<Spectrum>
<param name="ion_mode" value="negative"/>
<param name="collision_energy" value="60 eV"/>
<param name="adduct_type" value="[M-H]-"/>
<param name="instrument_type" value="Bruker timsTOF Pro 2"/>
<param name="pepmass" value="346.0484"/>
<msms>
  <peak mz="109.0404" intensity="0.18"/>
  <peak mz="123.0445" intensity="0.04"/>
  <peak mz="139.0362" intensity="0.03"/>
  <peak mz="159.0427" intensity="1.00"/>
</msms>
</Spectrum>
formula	C13H12F3N3O3S
fragments	159.0427 C8H6F3-; 109.0404 C5H5N2O-
groups	sulfonamide, benzene ring, trifluoromethyl
smiles	c1ccc(C(F)(F)F)c(CS(=O)(=O)Nc2noc(C3CC3)n2)c1
